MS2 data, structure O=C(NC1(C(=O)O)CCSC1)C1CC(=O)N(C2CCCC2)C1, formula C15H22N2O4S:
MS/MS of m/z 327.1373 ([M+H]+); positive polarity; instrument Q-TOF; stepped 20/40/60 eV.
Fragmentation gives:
327.1382 999
281.1327 109
259.0758 300
213.0700 275
198.1138 90
184.0432 57
180.1028 33
152.1075 46
148.0435 68
131.0170 65
130.0508 41
112.0402 43
102.0383 260
98.0974 248
85.0118 61
84.0452 178
CCS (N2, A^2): 179.0
